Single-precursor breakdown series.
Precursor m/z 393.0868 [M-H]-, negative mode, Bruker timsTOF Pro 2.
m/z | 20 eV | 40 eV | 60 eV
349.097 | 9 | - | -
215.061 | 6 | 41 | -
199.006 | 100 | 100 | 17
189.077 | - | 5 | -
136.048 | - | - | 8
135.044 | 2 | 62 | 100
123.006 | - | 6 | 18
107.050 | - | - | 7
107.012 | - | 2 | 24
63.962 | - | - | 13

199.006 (C8H7O4S-) rules the low-energy spectrum, and 135.044 (C8H7O2-) rules the high-energy one.
Fragment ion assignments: 199.006 C8H7O4S-; 135.044 C8H7O2-; 107.012 C6H3O2-; 63.962 O2S-. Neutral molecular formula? C16H18N4O6S. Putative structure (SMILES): Cn1cnnc1C1CCCN1S(=O)(=O)c1cc2c(c(C(=O)O)c1)OCCO2.
